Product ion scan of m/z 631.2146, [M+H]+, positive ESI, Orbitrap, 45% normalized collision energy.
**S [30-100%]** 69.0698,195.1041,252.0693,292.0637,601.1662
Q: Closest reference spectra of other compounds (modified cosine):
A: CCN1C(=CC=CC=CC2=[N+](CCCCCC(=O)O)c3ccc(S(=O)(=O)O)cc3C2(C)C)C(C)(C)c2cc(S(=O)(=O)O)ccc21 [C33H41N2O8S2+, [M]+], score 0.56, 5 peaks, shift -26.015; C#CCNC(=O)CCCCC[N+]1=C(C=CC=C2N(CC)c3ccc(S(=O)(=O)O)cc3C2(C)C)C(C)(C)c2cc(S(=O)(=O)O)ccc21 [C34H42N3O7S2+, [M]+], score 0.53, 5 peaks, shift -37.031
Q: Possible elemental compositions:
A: C31H38N2O8S2 (+0.6 ppm), C24H38ClF6N2O6P (+2.1 ppm), C22H45Cl2FN4O7S2 (-2.8 ppm); 466 CHNOPSFCl formulas within 5 ppm
Q: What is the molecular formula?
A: C31H38N2O8S2
Q: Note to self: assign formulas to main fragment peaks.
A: 601.1662 C29H33N2O8S2+; 292.0637 C14H14NO4S+; 252.0693 C12H14NO3S+; 69.0698 C5H9+
Q: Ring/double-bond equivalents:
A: 14
Q: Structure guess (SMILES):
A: c12cc(S(=O)(=O)[O-])ccc1N(CC)C(=CC=CC1=[N+](CCCCCC(=O)O)c3ccc(S(=O)(=O)O)cc3C1(C)C)C2(C)C
